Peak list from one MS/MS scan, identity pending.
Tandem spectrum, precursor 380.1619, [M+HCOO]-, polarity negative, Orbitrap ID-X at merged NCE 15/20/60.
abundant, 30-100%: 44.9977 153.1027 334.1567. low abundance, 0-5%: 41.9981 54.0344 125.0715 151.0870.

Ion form [M+HCOO]-; neutral M computed as 380.1619 - 44.9982 = 335.1637.
Elemental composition C17H22FN3O3 (-2.5 ppm, RDBE 8), picked from 20 formulas within 5 ppm.
Taking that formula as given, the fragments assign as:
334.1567 C17H21FN3O3-, loss of formic acid from the adduct (CH2O2)
153.1027 C8H13N2O-, loss of C10H10FNO4
54.0344 C3H4N-, loss of C15H19FN2O5
Which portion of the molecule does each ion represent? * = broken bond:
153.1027 *N1CCCC1C(=O)NC1CC1
54.0344 *NC1CC1
Structure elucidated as COc1ccc(CNC(=O)N2CCCC2C(=O)NC2CC2)cc1F; its formula is C17H22FN3O3.
Spatial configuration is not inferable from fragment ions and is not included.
